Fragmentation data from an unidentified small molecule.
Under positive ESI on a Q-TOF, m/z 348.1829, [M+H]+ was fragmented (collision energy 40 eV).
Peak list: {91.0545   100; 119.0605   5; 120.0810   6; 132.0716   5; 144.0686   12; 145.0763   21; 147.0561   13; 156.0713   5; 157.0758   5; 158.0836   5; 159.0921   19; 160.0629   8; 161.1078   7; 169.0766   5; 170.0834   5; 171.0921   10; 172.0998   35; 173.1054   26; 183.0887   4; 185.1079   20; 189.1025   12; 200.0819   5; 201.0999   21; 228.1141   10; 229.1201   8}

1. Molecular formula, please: C20H21N5O
2. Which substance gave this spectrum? 1-benzyl-N-[2-(pyrrolidin-1-yl)phenyl]-1H-1,2,3-triazole-4-carboxamide
3. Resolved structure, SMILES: C1CCCN1c1ccccc1NC(=O)c1cn(Cc2ccccc2)nn1
